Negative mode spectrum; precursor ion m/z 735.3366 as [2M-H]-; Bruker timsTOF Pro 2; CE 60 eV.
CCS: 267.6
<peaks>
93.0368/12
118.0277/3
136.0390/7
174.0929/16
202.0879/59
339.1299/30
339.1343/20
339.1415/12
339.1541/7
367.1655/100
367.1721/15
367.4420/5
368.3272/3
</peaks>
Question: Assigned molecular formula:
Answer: C21H24N2O4
Question: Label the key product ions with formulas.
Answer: 367.1655 C21H23N2O4-; 339.1343 C19H19N2O4-; 202.0879 C12H12NO2-; 174.0929 C11H12NO-; 136.0390 C7H6NO2-
Question: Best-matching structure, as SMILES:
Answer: CCOc1ccccc1C(=O)NC(C)c1ccc2c(c1)OC(CC)C(=O)N2
